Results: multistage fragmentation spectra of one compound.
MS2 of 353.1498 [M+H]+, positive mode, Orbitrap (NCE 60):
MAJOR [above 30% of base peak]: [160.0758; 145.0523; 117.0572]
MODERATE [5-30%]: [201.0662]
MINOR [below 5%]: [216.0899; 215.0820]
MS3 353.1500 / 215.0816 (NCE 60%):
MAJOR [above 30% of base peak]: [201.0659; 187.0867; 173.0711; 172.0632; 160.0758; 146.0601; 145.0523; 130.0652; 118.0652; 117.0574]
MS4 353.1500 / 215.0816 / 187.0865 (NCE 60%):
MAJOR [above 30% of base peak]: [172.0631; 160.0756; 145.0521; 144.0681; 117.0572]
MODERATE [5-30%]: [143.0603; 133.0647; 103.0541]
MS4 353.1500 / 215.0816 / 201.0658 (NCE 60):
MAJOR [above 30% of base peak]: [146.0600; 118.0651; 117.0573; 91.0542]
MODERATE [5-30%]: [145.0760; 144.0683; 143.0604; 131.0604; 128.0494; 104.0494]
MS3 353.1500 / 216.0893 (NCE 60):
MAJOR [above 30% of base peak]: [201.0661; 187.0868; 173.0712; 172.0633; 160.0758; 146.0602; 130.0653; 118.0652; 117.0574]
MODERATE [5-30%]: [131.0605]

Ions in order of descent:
C20H21N2O4+, minus C8H10O2 gives C12H11N2O2+, minus CO gives C11H11N2O+
C20H21N2O4+, minus C8H10O2 gives C12H11N2O2+, minus CH2 gives C11H9N2O2+
C20H21N2O4+, minus C8H9O2 gives C12H12N2O2+
Formula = C20H20N2O4
Smiles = COc1ccc2c(ccn2CC(=O)NC(Cc2ccccc2)C(=O)O)c1
